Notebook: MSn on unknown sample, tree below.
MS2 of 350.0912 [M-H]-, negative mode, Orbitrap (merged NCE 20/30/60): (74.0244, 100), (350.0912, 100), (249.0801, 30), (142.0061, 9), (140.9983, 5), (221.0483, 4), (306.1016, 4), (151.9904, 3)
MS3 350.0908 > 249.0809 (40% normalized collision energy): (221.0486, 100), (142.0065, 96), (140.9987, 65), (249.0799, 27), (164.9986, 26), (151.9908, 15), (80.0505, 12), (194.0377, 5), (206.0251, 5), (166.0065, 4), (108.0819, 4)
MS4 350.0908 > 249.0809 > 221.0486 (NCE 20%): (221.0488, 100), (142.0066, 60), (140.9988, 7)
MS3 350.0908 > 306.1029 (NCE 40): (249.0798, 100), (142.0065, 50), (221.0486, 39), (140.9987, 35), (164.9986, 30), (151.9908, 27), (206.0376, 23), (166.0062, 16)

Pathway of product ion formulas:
C16H17ClN3O4- -(C3H3NO3)-> C13H14ClN2O- -(C2H4)-> C11H10ClN2O-
C16H17ClN3O4- -(CO2)-> C15H17ClN3O2-
- What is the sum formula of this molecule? C16H18ClN3O4
- Propose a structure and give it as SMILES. C1(c2nc3cc(Cl)ccc3o2)CCN(CC(=O)NCC(=O)O)CC1
